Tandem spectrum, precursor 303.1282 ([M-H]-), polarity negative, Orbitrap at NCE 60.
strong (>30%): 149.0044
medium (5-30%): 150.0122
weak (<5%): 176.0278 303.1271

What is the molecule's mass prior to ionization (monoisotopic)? 304.1358. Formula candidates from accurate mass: C15H20N4OS (-1.0 ppm), C10H20F4N4S (+3.3 ppm), C17H21ClN2O (+4.1 ppm), C16H21N2O2P (+4.6 ppm), C12H21FN4O2S (-4.8 ppm); 17 CHNOPSFCl formulas within 5 ppm. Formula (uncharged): C15H20N4OS. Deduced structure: c1cc2sc(NC3CCN(C4CCOCC4)C3)nc2cn1. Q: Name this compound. 1-(oxan-4-yl)-N-{[1,3]thiazolo[4,5-c]pyridin-2-yl}pyrrolidin-3-amine.
